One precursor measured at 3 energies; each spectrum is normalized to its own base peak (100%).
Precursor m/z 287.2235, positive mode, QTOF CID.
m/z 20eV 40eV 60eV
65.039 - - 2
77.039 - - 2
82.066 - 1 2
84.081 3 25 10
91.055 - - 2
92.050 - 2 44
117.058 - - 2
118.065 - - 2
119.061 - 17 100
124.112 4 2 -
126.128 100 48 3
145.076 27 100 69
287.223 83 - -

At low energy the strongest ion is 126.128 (C8H16N+), but at high energy 119.061 (C7H7N2+) outgrows it.
ADDUCT	[M+H]+
FORMULA	C17H26N4
SMILES	Cc1cccn2cc(CNC3CCN(C(C)C)CC3)nc12
